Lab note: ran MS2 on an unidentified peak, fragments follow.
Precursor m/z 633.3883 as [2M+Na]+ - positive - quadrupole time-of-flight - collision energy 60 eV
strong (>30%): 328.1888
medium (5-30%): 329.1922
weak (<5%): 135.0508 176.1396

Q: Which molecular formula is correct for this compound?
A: C18H27NO3
Q: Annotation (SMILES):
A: COc1ccccc1C(C)CC(=O)NC(C)C1(OC)CCC1
